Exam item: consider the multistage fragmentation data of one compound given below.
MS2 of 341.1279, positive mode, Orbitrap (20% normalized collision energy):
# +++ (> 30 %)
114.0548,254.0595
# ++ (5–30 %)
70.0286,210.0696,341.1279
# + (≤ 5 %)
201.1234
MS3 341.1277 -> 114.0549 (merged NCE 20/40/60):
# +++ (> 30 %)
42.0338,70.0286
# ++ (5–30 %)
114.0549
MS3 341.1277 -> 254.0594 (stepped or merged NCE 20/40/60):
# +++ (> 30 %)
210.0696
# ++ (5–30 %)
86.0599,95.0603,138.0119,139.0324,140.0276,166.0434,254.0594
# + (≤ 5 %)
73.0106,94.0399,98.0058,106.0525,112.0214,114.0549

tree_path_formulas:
C14H21N4O4S+ -(C9H13N3O2S)-> C5H8NO2+
C14H21N4O4S+ -(C4H9NO)-> C10H12N3O3S+
{"adduct": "[M+H]+", "formula": "C14H20N4O4S", "smiles": "Cc1cnc(N(C(=O)N2CCOCC2)C(=O)N2CCOCC2)s1"}
